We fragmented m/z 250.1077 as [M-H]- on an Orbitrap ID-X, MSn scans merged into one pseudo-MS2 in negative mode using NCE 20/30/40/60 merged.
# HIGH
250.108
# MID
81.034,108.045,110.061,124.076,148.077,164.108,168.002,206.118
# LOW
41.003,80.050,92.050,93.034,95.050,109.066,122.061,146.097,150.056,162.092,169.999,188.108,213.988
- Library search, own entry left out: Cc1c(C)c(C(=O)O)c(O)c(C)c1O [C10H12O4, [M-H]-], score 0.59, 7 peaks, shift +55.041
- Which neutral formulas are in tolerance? C7H18N5O3P (+1.0 ppm), C11H19F2NOS (-2.3 ppm), C14H18FNS (+2.3 ppm), C13H17NO4 (-3.1 ppm); 5 CHNOPSFCl formulas within 5 ppm
- Formula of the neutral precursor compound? C13H17NO4
- Formula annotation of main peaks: 206.118 C12H16NO2-; 164.108 C10H14NO-; 124.076 C7H10NO-; 110.061 C6H8NO-; 108.045 C6H6NO-
- In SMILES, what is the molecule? C1CCC(C(=O)O)N(C(=O)c2oc(C)cc2C)C1
